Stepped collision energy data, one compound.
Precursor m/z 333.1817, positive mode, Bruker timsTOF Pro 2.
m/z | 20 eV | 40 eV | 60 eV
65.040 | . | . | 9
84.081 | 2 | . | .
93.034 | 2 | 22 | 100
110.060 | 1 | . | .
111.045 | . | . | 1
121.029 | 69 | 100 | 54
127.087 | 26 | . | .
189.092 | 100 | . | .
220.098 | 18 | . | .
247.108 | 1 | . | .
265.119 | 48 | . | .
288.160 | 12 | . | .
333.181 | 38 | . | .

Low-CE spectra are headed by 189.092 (C12H13O2+); high-CE spectra are headed by 93.034 (C6H5O+).
- Adduct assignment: [M+H]+
- Best-fit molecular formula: C18H24N2O4
- Give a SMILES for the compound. CC(C)=CCOc1cccc(C(=O)N2CCCC(O)(C(N)=O)C2)c1
